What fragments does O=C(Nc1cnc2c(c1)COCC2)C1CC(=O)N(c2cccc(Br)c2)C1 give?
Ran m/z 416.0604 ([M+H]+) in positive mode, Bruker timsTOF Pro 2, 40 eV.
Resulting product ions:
151.087[0.03] [C8H11N2O+] 175.087[0.05] [C10H11N2O+] 183.976[0.29] [C7H7BrN+] 203.082[0.08] [C11H11N2O2+] 205.098[1.00] [C11H13N2O2+] 215.082[0.03] [C12H11N2O2+] 233.093[0.59] [C12H13N2O3+] 245.093[0.10] [C13H13N2O3+] 416.061[0.07] [C19H19BrN3O3+]
